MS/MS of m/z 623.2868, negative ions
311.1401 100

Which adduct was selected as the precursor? [2M-H]-. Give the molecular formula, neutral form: C18H20N2O3. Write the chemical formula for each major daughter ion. 311.1401 C18H19N2O3-. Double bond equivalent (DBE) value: 10. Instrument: Bruker timsTOF Pro 2. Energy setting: 20 eV. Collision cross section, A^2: 247.5.
